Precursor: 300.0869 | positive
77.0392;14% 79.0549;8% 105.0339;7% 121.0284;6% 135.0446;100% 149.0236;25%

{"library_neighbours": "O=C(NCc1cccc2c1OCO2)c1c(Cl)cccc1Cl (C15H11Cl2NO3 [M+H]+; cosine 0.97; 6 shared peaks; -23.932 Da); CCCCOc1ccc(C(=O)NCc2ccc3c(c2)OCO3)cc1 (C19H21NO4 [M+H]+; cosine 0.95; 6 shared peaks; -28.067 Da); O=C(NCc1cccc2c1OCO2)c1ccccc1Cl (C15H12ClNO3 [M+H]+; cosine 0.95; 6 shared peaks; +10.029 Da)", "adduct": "[M+H]+", "formula": "C16H13NO5", "fragments": "149.0236 C8H5O3+, 135.0446 C8H7O2+, 105.0339 C7H5O+, 79.0549 C6H7+, 77.0392 C6H5+", "diagnostic_ions": "105.0339 = benzoyl; 77.0392 = phenyl", "smiles": "O=C(O)c1ccc(C(=O)NCc2cccc3c2OCO3)cc1", "instrument": "Bruker timsTOF Pro 2", "collision_energy": "40 eV", "ccs": "236.7"}
